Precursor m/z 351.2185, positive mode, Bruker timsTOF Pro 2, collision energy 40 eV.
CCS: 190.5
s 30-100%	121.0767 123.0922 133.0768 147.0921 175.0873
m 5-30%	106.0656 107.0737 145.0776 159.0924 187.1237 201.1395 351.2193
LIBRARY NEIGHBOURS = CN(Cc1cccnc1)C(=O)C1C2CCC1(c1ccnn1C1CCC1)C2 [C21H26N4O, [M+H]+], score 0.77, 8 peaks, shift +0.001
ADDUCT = [M+H]+
NEUTRAL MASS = 350.2107
FORMULA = C21H26N4O
FRAGMENTS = 175.0873 C10H11N2O+, 147.0921 C9H11N2+, 133.0768 C8H9N2+, 123.0922 C7H11N2+, 121.0767 C7H9N2+
GROUPS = amide; pyridine; pyrazole
SMILES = Cc1cc(CNC(=O)C2C3CCC2(c2ccnn2C2CCC2)C3)ccn1
